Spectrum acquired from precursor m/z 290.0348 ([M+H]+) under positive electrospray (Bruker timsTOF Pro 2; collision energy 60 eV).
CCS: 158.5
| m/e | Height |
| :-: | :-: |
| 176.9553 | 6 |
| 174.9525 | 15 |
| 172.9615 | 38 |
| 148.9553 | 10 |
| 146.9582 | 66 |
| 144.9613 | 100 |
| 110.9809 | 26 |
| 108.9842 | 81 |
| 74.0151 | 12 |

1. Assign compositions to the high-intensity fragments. 144.9613 C6H3Cl2+; 108.9842 C6H2Cl+; 74.0151 C6H2+
2. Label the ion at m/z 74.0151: C6H2+
3. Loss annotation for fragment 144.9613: C6H11NO3
4. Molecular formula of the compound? C12H13Cl2NO3
5. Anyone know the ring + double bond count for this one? 6
6. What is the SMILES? CC(C)C(NC(=O)c1ccc(Cl)cc1Cl)C(=O)O
